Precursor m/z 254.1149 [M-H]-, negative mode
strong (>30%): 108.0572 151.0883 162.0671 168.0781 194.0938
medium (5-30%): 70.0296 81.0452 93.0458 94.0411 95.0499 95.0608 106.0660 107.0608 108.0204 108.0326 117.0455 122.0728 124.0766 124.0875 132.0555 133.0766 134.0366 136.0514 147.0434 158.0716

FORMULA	C11H17N3O4
FRAGMENTS	168.0781 C7H10N3O2-, 162.0671 C8H8N3O-, 108.0572 C5H6N3-
GROUPS	carboxylic acid, amide, methoxy, pyrazole
SMILES	COCCC(=O)Nc1cnn(C(C)(C)C(=O)O)c1
INSTRUMENT	Bruker timsTOF Pro 2
COLLISION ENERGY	40 eV
CCS	160.0
